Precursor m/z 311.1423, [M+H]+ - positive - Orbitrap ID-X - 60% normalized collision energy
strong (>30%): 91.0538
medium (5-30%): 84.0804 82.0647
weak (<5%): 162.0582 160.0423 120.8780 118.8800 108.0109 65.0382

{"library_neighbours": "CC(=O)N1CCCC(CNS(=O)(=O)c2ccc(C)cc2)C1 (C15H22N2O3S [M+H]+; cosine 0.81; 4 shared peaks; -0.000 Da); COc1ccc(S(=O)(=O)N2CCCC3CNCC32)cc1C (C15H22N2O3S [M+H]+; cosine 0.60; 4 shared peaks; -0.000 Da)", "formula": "C15H22N2O3S", "fragments": "91.0538 C7H7+, 84.0804 C5H10N+, 82.0647 C5H8N+", "smiles": "CN(Cc1ccccc1)C(=O)C1CCN(S(C)(=O)=O)CC1"}
